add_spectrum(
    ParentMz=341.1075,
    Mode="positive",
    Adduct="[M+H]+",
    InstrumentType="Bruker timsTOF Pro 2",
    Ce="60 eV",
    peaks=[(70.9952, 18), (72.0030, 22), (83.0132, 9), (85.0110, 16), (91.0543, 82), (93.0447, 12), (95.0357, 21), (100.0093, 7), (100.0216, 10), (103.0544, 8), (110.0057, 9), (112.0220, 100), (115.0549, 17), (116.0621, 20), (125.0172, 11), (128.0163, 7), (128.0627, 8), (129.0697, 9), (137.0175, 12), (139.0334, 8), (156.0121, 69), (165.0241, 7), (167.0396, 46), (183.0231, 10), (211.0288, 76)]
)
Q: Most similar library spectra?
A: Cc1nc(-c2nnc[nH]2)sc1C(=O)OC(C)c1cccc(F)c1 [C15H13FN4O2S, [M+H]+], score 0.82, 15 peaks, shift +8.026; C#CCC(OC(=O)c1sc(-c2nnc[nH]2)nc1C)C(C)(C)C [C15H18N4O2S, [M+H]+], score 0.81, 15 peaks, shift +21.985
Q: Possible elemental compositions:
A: C12H11F3N8O (-1.7 ppm), C17H16N4O2S (+2.4 ppm), C16H18ClFN2O3 (+3.6 ppm), C9H20N6O4S2 (+4.3 ppm), C11H21ClN4O4S (+8.9 ppm); 90 CHNOPSFCl formulas within 10 ppm
Q: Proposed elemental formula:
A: C17H16N4O2S
Q: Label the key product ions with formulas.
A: 167.0396 C6H7N4S+, 116.0621 C9H8+, 115.0549 C9H7+, 100.0216 C4H6NS+, 91.0543 C7H7+
Q: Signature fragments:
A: 91.0543 = benzyl/tropylium
Q: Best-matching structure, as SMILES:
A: C1CC1(Cc1ccccc1)OC(=O)c1sc(-c2nnc[nH]2)nc1C
Q: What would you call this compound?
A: 1-benzylcyclopropyl 4-methyl-2-(4H-1,2,4-triazol-3-yl)-1,3-thiazole-5-carboxylate
